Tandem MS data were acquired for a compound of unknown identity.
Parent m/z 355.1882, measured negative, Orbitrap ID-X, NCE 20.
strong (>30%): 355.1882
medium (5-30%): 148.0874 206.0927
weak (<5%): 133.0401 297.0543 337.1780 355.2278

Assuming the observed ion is [M-H]-, M is 355.1882 + 1.0073 = 356.1955 Da.
Mass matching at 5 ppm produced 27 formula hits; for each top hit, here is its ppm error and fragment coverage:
C13H25ClN10 +0.7 ppm, 79%
C18H24N6O2 -1.7 ppm, 94%
C13H24F4N6O +2.0 ppm, 23%
C20H27F3O2 -2.4 ppm, 23%
C15H25FN6O3 -4.9 ppm, 94%
Fragment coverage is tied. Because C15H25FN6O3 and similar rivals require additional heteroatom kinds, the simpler C18H24N6O2 is chosen (-1.7 ppm; RDBE 10).
Which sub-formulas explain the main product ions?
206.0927 C10H12N3O2-, loss of C8H11N3
148.0874 C8H10N3-, loss of C10H13N3O2
Interpreted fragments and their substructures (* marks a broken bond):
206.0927 *OC(*)CNC(=O)c1cccnc1N(C)C
148.0874 *CCC(*)c1nc(C2CC2)n[nH]1
Pretty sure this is N-{[(2R,5S)-5-(3-cyclopropyl-1H-1,2,4-triazol-5-yl)oxolan-2-yl]methyl}-2-(dimethylamino)pyridine-3-carboxamide, C18H24N6O2, SMILES CN(C)c1ncccc1C(=O)NCC1CCC(c2nc(C3CC3)n[nH]2)O1.
